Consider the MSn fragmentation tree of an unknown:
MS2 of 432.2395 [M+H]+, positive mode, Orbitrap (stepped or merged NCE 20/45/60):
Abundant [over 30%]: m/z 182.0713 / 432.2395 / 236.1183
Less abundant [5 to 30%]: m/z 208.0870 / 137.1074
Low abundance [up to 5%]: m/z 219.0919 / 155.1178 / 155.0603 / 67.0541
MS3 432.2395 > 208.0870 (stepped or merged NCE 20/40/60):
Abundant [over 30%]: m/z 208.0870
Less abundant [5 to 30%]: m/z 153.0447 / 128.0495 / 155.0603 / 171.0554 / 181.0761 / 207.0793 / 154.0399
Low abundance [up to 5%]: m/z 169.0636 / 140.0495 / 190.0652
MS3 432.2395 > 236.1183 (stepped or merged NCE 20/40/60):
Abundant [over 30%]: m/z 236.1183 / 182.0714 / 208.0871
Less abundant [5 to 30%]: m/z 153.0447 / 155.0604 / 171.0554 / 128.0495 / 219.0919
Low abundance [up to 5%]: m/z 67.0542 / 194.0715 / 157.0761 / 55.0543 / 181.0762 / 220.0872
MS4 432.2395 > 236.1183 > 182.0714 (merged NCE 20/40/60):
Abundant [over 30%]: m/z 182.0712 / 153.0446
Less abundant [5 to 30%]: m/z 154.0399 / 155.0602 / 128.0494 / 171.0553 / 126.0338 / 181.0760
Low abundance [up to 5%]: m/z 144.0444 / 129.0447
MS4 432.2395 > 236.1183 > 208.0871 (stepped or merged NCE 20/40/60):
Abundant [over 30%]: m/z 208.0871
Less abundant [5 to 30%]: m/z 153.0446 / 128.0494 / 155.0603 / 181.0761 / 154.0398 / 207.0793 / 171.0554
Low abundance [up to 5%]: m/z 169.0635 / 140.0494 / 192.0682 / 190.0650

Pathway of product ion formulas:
C25H30N5O2+ -(C12H20N2O2)-> C13H10N3+
C25H30N5O2+ -(C10H16N2O2)-> C15H14N3+ -(C4H6)-> C11H8N3+
C25H30N5O2+ -(C10H16N2O2)-> C15H14N3+ -(C2H4)-> C13H10N3+
{"formula": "C25H29N5O2", "name": "2-(4-{[4-(4-acetylpiperazin-1-yl)but-2-yn-1-yl]oxy}piperidin-1-yl)quinoline-3-carbonitrile", "smiles": "CC(=O)N1CCN(CC#CCOC2CCN(c3nc4ccccc4cc3C#N)CC2)CC1"}
